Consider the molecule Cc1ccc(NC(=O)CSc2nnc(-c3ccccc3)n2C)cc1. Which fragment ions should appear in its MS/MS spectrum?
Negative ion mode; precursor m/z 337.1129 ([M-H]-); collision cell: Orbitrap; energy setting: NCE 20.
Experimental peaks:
mz	intensity [%]
178.033	6
190.045	100
263.131	20
337.115	13
